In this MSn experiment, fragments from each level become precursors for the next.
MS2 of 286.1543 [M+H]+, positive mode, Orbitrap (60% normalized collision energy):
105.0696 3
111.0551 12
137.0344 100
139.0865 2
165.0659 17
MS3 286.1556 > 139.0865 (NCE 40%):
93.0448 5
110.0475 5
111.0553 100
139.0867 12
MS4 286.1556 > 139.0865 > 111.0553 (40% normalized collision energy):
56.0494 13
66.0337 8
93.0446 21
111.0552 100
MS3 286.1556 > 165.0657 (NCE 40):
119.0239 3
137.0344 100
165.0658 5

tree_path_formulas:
C16H20N3O2+ -(C9H9NO)-> C7H11N2O+ -(C2H4)-> C5H7N2O+
C16H20N3O2+ -(C8H11N)-> C8H9N2O2+
Elemental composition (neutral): C16H19N3O2. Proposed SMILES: CCn1cc(NC(=O)NC(C)c2ccccc2)ccc1=O. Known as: 3-(1-ethyl-6-oxo-1,6-dihydropyridin-3-yl)-1-[(1S)-1-phenylethyl]urea.
